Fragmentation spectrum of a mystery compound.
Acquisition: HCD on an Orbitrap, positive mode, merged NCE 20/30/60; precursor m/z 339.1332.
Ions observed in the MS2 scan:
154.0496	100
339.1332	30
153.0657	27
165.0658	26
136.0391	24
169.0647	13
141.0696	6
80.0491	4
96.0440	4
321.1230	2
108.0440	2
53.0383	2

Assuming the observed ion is [M+H]+, M is 339.1332 - 1.0073 = 338.1259 Da.
Filtering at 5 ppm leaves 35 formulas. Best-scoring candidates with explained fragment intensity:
C13H19N6O3P +0.9 ppm, 99%
C9H16F2N8O4 -1.0 ppm, 100%
C19H18N2O4 -2.2 ppm, 100%
C10H20FN6O4P -2.5 ppm, 100%
Tie-break: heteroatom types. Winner C19H18N2O4 (-2.2 ppm, RDBE 12); runner-up C9H16F2N8O4 needs more element kinds.
Observed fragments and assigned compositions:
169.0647 C12H9O+, loss of C7H10N2O3
165.0658 C8H9N2O2+, loss of C11H10O2
154.0496 C7H8NO3+, loss of C12H11NO
153.0657 C7H9N2O2+, loss of C12H10O2
141.0696 C11H9+, loss of C8H10N2O4
136.0391 C7H6NO2+, loss of C12H13NO2
80.0491 C5H6N+, loss of C14H13NO4
Fragment-to-structure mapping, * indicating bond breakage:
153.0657 *N(*)C(=O)c1cccn(C)c1=O
136.0391 *C(=O)c1cccn(C)c1=O
Candidate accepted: Cn1cccc(C(=O)N2CCC3(CC2)OC(=O)c2ccccc23)c1=O, C19H18N2O4.
